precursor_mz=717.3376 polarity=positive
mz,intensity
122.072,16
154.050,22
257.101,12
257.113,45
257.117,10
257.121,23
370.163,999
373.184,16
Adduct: [2M+Na]+
Formula: C19H25NO5
Fragments: 370.163 C19H25NNaO5+
Rdbe: 8
Smiles: O=C(O)C1COCCN1C(=O)CCc1cccc(OC2CCCC2)c1
Instrument: Bruker timsTOF Pro 2
Collision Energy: 20/40/60 eV combined
Ccs: 249.2
